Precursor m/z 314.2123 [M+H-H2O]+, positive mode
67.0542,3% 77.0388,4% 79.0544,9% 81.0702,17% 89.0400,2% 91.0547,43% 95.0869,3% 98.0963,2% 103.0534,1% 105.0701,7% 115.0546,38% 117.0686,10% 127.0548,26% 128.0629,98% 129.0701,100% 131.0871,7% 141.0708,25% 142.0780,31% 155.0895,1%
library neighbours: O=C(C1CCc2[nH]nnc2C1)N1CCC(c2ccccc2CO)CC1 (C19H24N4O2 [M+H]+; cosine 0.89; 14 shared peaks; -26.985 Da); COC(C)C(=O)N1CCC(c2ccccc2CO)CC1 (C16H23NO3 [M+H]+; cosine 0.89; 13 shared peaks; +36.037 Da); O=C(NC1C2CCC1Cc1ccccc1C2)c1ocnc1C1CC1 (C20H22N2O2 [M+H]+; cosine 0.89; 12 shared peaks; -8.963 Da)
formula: C20H29NO3
fragments: 142.0780 C11H10+; 141.0708 C11H9+; 129.0701 C10H9+; 128.0629 C10H8+; 127.0548 C10H7+; 115.0546 C9H7+; 91.0547 C7H7+; 81.0702 C6H9+
groups: amide, alcohol, benzene ring
smiles: O=C(CC1(O)CCCCC1)NC(CC1CCOC1)c1ccccc1
instrument: Bruker timsTOF Pro 2
collision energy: 60 eV
ccs: 172.8
